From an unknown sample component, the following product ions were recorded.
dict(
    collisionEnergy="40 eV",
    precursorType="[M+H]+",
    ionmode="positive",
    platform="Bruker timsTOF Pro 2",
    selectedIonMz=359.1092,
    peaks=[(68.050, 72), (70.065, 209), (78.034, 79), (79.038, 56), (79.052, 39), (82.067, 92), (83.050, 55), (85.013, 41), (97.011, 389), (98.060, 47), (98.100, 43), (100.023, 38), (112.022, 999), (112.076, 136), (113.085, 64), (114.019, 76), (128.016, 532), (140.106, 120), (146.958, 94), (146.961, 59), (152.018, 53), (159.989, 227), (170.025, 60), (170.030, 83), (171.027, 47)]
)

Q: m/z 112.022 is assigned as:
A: C5H6NS+
Q: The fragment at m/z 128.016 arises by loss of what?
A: C10H17NO3S
Q: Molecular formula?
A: C15H22N2O4S2
Q: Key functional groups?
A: amide, sulfonamide, thiophene
Q: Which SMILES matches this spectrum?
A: CC(=O)NCc1ccc(S(=O)(=O)N(CC2CCOC2)C2CC2)s1
